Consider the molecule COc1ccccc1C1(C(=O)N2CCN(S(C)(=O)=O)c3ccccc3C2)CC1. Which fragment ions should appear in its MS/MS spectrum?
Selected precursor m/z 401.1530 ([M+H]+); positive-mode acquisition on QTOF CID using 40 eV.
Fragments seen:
strong (>30%): 91.0546 [C7H7+] 147.0809 [C10H11O+]
medium (5-30%): 107.0496 [C7H7O+] 117.0703 [C9H9+] 119.0861 [C9H11+] 132.0576 [C9H8O+]
weak (<5%): 115.0543 [C9H7+] 129.0704 [C10H9+]
